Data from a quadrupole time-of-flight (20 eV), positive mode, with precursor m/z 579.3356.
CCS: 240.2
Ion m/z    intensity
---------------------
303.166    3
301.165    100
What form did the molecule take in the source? [2M+Na]+
Neutral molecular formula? C14H22N4O2
Write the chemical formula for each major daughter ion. 301.165 C14H22N4NaO2+
Number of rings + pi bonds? 6
